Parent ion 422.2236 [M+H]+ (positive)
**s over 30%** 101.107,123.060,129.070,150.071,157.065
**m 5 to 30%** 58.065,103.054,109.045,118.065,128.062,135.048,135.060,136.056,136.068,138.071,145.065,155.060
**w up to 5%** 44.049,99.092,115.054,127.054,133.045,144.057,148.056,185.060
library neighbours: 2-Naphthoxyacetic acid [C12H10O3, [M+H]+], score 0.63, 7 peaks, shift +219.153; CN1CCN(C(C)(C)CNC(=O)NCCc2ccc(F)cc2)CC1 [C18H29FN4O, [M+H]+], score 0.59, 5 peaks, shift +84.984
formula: C25H28FN3O2
precursor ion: C25H29FN3O2+
smiles: c1ccc2ccc(OCC(=O)NCC(c3ccc(F)cc3)N3CCN(C)CC3)cc2c1
instrument: Orbitrap ID-X
collision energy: NCE 60
